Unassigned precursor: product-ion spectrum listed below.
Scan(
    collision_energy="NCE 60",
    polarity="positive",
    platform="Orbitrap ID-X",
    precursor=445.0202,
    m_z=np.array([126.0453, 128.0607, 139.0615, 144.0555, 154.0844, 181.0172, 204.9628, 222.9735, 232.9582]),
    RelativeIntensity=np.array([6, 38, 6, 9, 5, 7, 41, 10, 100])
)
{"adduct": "[M+H]+", "formula": "C20H17BrN2O3S", "groups": "amide; methoxy; aniline nitrogen; benzene ring; aryl bromide", "smiles": "COc1ccc(NC(=S)NC(=O)c2cccc3c(Br)cccc23)c(OC)c1"}
